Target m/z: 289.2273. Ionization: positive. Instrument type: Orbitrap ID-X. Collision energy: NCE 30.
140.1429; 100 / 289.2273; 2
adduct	[M+H]+
neutral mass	288.2202
formula	C18H28N2O
precursor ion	C18H29N2O+
fragments	140.1429 C9H18N+
rdbe	6
class	Carboxylic acids and derivatives / Amino acids, peptides, and analogues
smiles	C1(C(=O)Nc2c(C)cccc2C)CCCCN1CCCC
name	Levobupivacaine
